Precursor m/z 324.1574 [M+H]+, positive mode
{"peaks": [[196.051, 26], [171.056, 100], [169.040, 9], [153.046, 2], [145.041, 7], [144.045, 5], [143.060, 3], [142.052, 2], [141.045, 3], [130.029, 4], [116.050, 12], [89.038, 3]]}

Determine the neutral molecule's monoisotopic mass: 323.1495
Suggest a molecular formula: C16H17N7O
Annotate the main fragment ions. 196.051 C11H6N3O+; 171.056 C10H7N2O+; 169.040 C10H5N2O+
Give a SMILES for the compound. O=C(c1ccnn1-c1ccccc1)N1CCCC(c2nnn[nH]2)C1
Instrument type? Bruker timsTOF Pro 2
Collision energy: 40 eV
Collision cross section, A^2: 171.7
